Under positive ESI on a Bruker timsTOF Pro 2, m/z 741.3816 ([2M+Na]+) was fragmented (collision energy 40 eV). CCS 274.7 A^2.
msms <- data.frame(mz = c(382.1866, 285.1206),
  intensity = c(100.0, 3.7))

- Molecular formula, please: C18H25N5O3
- What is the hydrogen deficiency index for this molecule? 9
